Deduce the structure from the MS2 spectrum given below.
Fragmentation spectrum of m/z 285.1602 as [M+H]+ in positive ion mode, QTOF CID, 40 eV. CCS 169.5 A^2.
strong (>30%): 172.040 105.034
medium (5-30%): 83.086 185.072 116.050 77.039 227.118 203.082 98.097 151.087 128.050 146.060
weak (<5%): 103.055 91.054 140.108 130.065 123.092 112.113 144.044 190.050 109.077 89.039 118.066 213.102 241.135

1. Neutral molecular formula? C17H20N2O2
2. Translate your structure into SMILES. CC(N(C)C(=O)c1cc(-c2ccccc2)on1)C1(C)CC1
